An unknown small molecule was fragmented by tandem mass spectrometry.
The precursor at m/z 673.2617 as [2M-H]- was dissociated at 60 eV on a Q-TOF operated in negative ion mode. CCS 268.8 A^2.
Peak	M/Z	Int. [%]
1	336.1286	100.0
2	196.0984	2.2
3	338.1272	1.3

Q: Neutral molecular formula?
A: C17H23NO4S
Q: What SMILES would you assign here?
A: O=C(O)C12CCC(C(=O)NC(CO)Cc3cccs3)(CC1)CC2
